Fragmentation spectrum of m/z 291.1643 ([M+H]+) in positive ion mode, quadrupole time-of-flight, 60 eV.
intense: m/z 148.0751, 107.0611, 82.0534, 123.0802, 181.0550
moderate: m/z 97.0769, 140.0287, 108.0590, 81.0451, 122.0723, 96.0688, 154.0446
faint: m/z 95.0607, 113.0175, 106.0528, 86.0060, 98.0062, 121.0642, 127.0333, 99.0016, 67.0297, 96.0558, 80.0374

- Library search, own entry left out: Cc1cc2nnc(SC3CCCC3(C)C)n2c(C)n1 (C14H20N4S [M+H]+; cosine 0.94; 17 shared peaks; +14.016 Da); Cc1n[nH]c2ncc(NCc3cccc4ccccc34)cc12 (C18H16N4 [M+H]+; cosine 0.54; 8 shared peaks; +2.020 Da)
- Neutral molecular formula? C15H22N4S
- Assign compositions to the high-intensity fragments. 181.0550 C7H9N4S+, 148.0751 C7H8N4+
- Can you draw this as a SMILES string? Cc1cc2nnc(SC3CCC(C)(C)CC3)n2c(C)n1
- Putative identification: 3-[(4,4-dimethylcyclohexyl)sulfanyl]-5,7-dimethyl-[1,2,4]triazolo[4,3-c]pyrimidine
